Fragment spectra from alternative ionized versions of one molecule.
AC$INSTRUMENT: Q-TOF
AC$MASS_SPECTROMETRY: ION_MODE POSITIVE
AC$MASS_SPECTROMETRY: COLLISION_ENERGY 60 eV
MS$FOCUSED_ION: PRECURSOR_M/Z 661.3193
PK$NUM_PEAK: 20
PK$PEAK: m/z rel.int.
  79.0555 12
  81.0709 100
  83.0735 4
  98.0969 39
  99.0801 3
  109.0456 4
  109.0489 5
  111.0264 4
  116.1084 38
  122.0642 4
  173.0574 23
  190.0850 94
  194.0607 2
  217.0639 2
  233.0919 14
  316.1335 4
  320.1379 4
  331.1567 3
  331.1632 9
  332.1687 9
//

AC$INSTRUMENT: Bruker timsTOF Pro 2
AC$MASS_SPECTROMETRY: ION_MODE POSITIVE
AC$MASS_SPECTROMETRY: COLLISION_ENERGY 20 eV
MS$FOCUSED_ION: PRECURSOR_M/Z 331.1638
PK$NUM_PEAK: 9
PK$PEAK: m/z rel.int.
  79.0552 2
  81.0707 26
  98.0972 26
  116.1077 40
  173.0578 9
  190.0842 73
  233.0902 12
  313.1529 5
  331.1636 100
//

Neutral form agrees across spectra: 330.1560 from 661.3193 as [2M+H]+, 330.1565 from 331.1638 as [M+H]+.
{"formula": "C16H21F3N2O2", "fragments": "from the [M+H]+ precursor, 233.0902 C10H12F3N2O+, 190.0842 C9H11F3N+, 116.1077 C6H14NO+, 98.0972 C6H12N+, 81.0707 C6H9+", "smiles": "CC1(C)C(O)CC1NC(=O)NC(Cc1ccccc1)C(F)(F)F", "name": "3-(3-hydroxy-2,2-dimethylcyclobutyl)-1-(1,1,1-trifluoro-3-phenylpropan-2-yl)urea"}
